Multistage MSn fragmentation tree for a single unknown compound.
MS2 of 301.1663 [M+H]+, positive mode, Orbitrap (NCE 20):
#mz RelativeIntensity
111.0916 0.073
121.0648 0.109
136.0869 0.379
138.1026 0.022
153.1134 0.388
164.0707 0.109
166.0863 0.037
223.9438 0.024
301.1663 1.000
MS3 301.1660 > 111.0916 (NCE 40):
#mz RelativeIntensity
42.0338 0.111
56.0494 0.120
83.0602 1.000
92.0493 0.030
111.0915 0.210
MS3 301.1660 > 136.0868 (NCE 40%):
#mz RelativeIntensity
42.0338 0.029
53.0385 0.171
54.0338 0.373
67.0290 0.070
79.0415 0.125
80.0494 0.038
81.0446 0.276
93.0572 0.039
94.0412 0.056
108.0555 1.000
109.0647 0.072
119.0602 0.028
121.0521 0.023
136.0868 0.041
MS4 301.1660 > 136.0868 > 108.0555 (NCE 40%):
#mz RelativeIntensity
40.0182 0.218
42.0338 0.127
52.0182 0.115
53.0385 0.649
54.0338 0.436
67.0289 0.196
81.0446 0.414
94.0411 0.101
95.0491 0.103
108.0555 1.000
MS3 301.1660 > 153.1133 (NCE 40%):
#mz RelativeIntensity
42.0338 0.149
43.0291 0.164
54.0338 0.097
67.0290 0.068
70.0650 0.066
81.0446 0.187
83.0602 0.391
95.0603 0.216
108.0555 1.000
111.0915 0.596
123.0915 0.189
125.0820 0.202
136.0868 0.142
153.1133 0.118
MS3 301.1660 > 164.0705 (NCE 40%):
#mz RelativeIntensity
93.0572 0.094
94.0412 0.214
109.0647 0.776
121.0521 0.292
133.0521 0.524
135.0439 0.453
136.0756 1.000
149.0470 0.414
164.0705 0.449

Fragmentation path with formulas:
C16H21N4O2+ -(C10H10N2O2)-> C6H11N2+
C16H21N4O2+ -(C9H11NO2)-> C7H10N3+ -(C2H4)-> C5H6N3+
C16H21N4O2+ -(C9H8O2)-> C7H13N4+
C16H21N4O2+ -(C7H11N3)-> C9H10NO2+
Top-ranked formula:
C16H20N4O2
Which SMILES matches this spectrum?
CCn1ncc(C=NNC(=O)Cc2ccc(OC)cc2)c1C
